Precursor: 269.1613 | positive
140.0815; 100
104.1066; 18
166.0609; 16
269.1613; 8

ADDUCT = [M+H]+
NEUTRAL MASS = 268.1535
FORMULA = C12H20N4O3
SMILES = COCc1ccnc(NC(=O)NC(CO)C(C)C)n1
INSTRUMENT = Orbitrap ID-X
COLLISION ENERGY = NCE 20
